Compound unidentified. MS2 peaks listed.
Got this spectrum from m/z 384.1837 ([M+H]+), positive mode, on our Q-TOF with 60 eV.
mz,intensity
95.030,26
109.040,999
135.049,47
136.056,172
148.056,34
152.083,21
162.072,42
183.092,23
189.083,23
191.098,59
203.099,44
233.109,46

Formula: C20H22FN5O2
Rdbe: 12
Groups: amide, benzene ring, morpholine, pyrazole, aryl fluoride
Smiles: n1ccc(C(=O)N2CCOCC2c2c(C)nn(-c3ccccc3F)c2C)n1C
